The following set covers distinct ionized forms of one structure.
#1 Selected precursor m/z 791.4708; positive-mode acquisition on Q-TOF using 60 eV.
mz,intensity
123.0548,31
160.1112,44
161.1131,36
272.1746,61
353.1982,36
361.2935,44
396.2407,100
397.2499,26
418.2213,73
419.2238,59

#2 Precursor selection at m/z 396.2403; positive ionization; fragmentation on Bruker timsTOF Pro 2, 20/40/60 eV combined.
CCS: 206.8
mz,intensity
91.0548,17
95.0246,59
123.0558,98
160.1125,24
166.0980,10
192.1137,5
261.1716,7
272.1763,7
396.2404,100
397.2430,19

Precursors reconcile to 395.2318 from 791.4708 as [2M+H]+; 395.2330 from 396.2403 as [M+H]+.
Question: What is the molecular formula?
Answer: C22H29N5O2
Question: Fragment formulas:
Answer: from the [2M+H]+ precursor, 396.2407 C22H30N5O2+, 353.1982 C20H25N4O2+, 272.1746 C16H22N3O+, 160.1112 C11H14N+, 123.0548 C6H7N2O+
Question: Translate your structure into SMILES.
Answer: CCn1cc(C(=O)N2CCN(C3CCCN(Cc4ccccc4)C3=O)CC2)cn1
